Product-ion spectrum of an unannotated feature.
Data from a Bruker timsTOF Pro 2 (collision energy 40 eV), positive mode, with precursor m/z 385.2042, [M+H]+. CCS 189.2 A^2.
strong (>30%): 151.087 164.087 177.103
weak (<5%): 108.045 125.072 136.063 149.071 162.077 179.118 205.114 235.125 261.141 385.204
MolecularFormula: C21H25FN4O2
SMILES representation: C1CC(N2CCN(c3cc(OC)ccn3)CC2)C(=O)N(c2ccccc2F)C1
Compound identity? 1-(2-fluorophenyl)-3-[4-(4-methoxypyridin-2-yl)piperazin-1-yl]piperidin-2-one
